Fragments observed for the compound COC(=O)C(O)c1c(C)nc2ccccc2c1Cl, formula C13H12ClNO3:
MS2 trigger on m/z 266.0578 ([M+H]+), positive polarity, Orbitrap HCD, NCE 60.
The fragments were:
m/e,height
142.065,6.5
143.073,94.7
159.068,9.2
171.068,7.7
172.076,33.4
177.034,7.5
178.042,48.1
186.055,5.1
188.026,14.9
198.055,12.9
202.086,8.6
206.037,100.0
